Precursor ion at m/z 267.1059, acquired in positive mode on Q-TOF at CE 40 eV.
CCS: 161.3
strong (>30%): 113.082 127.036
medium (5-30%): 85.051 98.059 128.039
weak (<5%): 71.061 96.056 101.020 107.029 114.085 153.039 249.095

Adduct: [M+H]+
Candidate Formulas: C12H12F2N4O (+2.7 ppm), C10H17F2N2O2P (-3.6 ppm), C11H17ClF2N2O (-4.2 ppm), C9H19ClN4OS (+6.8 ppm), C15H11FN4 (+6.9 ppm); 19 CHNOPSFCl formulas within 10 ppm
Formula: C12H12F2N4O
Smiles: CCc1n[nH]c(NC(=O)Cc2cccc(F)c2F)n1
